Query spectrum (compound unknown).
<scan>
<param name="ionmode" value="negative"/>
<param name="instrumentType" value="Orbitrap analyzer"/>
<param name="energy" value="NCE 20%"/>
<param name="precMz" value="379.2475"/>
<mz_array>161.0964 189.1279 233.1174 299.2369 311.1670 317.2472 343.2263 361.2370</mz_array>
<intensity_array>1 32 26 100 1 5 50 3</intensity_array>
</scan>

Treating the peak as [M-H]- leaves a neutral of 379.2475 + 1.0073 = 380.2548 Da.
Neutral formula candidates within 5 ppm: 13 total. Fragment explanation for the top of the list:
C23H37FOS -0.4 ppm, 61%
C16H37N4O4P -1.2 ppm, 23%
C18H32N6O3 +3.1 ppm, 27%
C20H38F2O2S -3.4 ppm, 36%
C22H36O5 -3.9 ppm, 77%
Since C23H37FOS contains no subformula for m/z 233.1174, and C22H36O5 yields C14H17O3-, the latter is preferred.
Fragment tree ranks C22H36O5 first (-3.9 ppm, RDBE 5).
Taking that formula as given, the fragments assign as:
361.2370 C22H33O4-, loss of water (H2O)
343.2263 C22H31O3-, loss of two waters (H4O2)
317.2472 C21H33O2-, loss of CH2O3
299.2369 C21H31O-, loss of CH4O4
233.1174 C14H17O3-, loss of C8H18O2
189.1279 C13H17O-, loss of C9H18O4
To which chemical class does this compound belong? Fatty acids and conjugates
Identified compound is Limaprost; C22H36O5; CCCCC(C)CC(O)C=CC1C(O)CC(=O)C1CCCCC=CC(=O)O
